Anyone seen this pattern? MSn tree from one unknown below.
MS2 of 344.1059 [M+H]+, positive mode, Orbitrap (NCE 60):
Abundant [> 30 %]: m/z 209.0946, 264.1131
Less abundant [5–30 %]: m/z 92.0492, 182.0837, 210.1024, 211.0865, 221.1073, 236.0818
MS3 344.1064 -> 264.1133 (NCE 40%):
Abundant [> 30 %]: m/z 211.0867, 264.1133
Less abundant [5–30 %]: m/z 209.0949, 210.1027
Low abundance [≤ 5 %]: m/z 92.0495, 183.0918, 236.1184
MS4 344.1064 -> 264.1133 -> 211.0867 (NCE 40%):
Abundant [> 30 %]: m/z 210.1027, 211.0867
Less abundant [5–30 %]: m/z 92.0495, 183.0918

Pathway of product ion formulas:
C17H18N3O3S+ -(CH4O2S)-> C16H14N3O+ -(C3H3N)-> C13H11N2O+
Which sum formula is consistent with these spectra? C17H17N3O3S. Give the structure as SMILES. CS(=O)(=O)CCC(=O)Nc1ccc(-n2cnc3ccccc32)cc1.
